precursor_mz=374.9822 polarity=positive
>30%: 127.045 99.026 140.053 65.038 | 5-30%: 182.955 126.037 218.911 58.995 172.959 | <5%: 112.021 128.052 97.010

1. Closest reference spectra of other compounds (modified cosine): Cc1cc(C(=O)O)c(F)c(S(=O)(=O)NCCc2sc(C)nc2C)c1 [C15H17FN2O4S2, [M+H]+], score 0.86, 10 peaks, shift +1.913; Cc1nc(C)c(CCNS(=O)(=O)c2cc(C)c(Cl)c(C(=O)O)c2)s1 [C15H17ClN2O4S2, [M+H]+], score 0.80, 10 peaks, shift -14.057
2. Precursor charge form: [M+H]+
3. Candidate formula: C13H15BrN2O2S2
4. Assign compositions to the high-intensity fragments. 218.911 C6H4BrO2S+; 140.053 C7H10NS+; 127.045 C6H9NS+; 126.037 C6H8NS+; 99.026 C5H7S+
5. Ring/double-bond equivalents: 7
6. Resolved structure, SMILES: Cc1nc(C)c(CCNS(=O)(=O)c2ccc(Br)cc2)s1
7. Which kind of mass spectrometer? Orbitrap ID-X
8. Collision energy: NCE 60%
